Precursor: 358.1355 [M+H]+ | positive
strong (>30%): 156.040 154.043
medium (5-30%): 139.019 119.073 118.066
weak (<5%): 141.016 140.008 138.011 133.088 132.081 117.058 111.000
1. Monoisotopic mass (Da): 357.1278
2. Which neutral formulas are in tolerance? C16H21ClF5N (-0.1 ppm), C13H19N5O7 (-0.6 ppm), C16H24ClN3O2S (+1.3 ppm), C12H17F2N9S (-3.8 ppm), C13H28ClN3O2S2 (-8.2 ppm); 74 CHNOPSFCl formulas within 10 ppm
3. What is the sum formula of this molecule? C16H24ClN3O2S
4. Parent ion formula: C16H25ClN3O2S+
5. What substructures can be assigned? aniline nitrogen, sulfonamide, benzene ring, piperidine, piperazine, aryl chloride
6. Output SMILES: CC1CCN(S(=O)(=O)N2CCN(c3ccc(Cl)cc3)CC2)CC1
7. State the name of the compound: 1-(4-chlorophenyl)-4-[(4-methylpiperidin-1-yl)sulfonyl]piperazine
8. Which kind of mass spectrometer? Bruker timsTOF Pro 2
9. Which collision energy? 60 eV
10. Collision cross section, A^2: 182.2
